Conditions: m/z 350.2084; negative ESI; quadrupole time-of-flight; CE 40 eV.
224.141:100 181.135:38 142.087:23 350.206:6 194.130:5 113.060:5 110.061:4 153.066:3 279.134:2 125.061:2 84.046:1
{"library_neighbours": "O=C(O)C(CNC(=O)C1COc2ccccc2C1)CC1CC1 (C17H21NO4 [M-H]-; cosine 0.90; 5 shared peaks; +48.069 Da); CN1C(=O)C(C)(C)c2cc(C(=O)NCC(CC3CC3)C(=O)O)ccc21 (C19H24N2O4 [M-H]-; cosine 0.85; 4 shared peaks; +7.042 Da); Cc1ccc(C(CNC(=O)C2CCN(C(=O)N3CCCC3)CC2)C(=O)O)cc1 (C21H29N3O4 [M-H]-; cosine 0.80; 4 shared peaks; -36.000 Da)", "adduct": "[M-H]-", "candidate_formulas": "C18H29N3O4 (-0.4 ppm), C11H29N9O2S (-2.3 ppm), C17H34ClNO4 (-5.6 ppm), C14H25N9O2 (+7.3 ppm), C16H26FN7O (-7.4 ppm); 26 CHNOPSFCl formulas within 10 ppm", "formula": "C18H29N3O4", "smiles": "O=C(O)C(CNC(=O)C1CCCN(C(=O)N2CCCC2)C1)CC1CC1"}
